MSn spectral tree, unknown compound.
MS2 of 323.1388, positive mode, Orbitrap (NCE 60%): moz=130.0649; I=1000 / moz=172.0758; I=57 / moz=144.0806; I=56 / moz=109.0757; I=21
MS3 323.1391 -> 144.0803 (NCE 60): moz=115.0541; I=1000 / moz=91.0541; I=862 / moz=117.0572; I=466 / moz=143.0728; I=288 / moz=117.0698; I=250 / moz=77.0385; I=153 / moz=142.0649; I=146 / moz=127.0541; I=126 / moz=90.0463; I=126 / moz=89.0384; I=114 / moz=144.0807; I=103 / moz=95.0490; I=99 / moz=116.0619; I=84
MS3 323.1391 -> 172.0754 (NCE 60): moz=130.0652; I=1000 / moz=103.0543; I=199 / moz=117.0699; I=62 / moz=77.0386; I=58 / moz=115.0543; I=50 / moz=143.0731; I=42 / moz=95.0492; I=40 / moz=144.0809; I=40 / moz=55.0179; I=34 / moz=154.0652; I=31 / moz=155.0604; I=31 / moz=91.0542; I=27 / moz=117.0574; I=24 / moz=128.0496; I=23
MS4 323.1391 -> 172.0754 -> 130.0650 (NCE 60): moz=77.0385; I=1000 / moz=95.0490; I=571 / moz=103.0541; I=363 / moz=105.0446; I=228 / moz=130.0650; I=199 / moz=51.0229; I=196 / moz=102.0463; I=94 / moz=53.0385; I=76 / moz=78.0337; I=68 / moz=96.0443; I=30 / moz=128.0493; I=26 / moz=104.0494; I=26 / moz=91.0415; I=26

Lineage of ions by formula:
C19H19N2O3+ -(C9H9NO3)-> C10H10N+
C19H19N2O3+ -(C8H9NO2)-> C11H10NO+ -(C2H2O)-> C9H8N+
Question: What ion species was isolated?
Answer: [M+H]+
Question: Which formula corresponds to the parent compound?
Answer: C19H18N2O3
Question: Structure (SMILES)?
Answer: COC(=O)c1cccc(NC(=O)CCc2cccc3[nH]ccc23)c1
Question: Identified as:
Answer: METHYL 3-[3-(1H-INDOL-4-YL)PROPANAMIDO]BENZOATE
